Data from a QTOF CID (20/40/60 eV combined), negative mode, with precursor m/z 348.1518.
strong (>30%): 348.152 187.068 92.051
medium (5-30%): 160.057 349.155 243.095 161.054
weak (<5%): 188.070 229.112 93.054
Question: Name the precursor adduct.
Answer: [M-H]-
Question: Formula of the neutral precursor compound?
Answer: C21H20FN3O
Question: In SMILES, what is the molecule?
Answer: c1c(F)ccc2ccc(N3CCCC(C(=O)Nc4ccccc4)C3)nc12
